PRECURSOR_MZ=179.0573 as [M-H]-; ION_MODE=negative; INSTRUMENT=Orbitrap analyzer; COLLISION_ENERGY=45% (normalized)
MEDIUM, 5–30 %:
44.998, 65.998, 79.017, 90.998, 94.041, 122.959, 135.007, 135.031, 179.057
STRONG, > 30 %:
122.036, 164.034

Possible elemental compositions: C7H8N4O2 (-0.8 ppm), C7H16OS2 (+1.8 ppm). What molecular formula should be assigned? C7H8N4O2. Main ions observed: 164.034 C6H4N4O2-; 135.031 C5H3N4O-; 135.007 C5HN3O2-. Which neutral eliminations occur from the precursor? CH3 (a methyl radical) to 164.034. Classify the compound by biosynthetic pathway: Alkaloids; Pseudoalkaloids; Purine alkaloids. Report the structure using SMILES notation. c1(=O)c2[nH]cnc2n(C)c(=O)n1C. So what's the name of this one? theophylline. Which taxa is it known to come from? Paullinia cupana, Ilex paraguariensis, Theobroma cacao and others.
